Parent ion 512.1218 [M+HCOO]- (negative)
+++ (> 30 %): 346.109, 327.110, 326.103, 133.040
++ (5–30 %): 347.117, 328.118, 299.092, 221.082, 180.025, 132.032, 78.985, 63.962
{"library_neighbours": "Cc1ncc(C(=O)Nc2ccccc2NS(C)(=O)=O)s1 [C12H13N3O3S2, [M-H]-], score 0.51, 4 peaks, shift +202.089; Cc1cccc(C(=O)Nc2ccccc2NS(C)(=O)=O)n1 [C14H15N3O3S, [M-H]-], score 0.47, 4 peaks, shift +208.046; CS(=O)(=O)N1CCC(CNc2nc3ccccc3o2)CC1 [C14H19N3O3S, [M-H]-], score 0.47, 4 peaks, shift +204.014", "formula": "C20H20F3N5O3S", "smiles": "CN(c1cccc(CNc2nc(Nc3ccc(O)cc3)ncc2C(F)(F)F)c1)S(C)(=O)=O", "instrument": "Orbitrap ID-X", "collision_energy": "60% (normalized)"}
